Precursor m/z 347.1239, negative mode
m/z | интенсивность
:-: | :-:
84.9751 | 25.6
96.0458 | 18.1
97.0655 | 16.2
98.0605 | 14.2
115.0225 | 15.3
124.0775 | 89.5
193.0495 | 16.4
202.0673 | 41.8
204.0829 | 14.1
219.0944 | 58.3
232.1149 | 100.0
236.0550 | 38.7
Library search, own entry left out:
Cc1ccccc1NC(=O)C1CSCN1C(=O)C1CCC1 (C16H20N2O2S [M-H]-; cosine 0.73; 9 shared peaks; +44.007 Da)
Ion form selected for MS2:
[M-H]-
Neutral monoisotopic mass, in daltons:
348.1308
Give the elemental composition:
C18H21FN2O2S
For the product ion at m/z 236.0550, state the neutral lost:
C6H9NO
Candidate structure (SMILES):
O=C(NC1CC1c1ccc(F)cc1)C1CSCN1C(=O)C1CCC1
Instrument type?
Bruker timsTOF Pro 2
Energy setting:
40 eV
Collision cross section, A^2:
185.5
